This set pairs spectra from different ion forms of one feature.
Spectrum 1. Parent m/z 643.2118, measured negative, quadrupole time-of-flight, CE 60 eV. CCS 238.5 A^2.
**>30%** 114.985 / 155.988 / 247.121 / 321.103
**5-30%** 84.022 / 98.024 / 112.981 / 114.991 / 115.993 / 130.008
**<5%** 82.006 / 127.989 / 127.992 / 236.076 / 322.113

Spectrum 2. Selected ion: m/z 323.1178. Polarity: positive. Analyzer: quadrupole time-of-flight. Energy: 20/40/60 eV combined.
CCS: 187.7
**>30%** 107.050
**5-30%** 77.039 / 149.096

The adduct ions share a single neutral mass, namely 322.1095 from 643.2118 as [2M-H]-; 322.1105 from 323.1178 as [M+H]+.
Formula: C14H18N4O3S
Fragments: from the [2M-H]- precursor, 321.103 C14H17N4O3S-; 155.988 C4H2N3O2S-; 130.008 C3H4N3OS-; 115.993 C2H2N3OS-; 112.981 C3HN2OS-
Smiles: CC(C)Oc1ccc(CNC(=O)CSc2n[nH]c(=O)[nH]2)cc1
